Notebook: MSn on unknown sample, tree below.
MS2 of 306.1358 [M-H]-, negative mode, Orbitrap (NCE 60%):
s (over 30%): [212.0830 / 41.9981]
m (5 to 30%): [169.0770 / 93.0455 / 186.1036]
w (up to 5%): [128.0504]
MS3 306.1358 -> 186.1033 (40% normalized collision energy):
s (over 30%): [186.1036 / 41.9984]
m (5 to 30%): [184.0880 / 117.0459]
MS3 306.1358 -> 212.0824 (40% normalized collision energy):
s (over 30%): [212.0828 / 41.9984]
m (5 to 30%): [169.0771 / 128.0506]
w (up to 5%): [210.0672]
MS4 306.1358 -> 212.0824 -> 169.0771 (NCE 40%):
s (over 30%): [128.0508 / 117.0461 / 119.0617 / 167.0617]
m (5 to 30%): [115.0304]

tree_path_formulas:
C17H16N5O- -(C6H4N2O)-> C11H12N3-
C17H16N5O- -(C5H6N2)-> C12H10N3O- -(CHNO)-> C11H9N2-
Formula: C17H17N5O
Smiles: [nH]1c(-c2cccc(NC(=O)c3cnc(C)cn3)c2)nc(C)c1C
